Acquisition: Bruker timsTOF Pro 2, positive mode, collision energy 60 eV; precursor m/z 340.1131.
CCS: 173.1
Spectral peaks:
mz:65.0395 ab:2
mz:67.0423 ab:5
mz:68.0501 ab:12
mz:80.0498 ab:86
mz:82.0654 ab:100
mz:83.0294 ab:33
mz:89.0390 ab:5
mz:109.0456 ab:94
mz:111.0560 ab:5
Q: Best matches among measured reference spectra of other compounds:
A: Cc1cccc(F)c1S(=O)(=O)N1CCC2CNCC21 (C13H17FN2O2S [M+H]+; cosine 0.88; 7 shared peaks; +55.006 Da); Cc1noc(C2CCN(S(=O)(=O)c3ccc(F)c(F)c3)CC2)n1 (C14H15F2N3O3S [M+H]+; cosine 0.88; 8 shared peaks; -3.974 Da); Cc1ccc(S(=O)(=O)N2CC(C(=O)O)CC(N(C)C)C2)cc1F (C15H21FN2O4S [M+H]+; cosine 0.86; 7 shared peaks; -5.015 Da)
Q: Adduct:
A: [M+H]+
Q: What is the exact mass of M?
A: 339.1053
Q: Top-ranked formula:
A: C15H18FN3O3S
Q: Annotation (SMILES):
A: Cc1cc(F)cc(S(=O)(=O)N2CCC(c3nc(C)no3)CC2)c1
